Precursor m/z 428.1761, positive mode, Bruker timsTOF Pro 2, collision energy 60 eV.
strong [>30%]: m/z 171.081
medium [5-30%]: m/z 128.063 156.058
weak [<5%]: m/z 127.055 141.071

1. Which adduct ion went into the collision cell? [M+H]+
2. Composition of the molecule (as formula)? C21H25N5O3S
3. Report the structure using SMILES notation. C(=O)(CSc1nnnn1CC1CCCO1)N(C)Cc1ccc2cc(OC)ccc2c1
